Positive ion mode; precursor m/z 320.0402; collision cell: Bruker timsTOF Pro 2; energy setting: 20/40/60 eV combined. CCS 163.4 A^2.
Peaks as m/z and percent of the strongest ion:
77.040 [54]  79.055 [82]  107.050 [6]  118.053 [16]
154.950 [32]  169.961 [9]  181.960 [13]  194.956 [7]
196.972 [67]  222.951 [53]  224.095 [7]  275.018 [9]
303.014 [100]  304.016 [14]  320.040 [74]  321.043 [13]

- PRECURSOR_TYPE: [M+H]+
- What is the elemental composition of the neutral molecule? C14H14BrN3O
- Predicted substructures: primary amine, benzene ring, aryl bromide
- Give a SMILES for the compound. NC1CC(c2nc(-c3ccccc3Br)no2)C2CC12
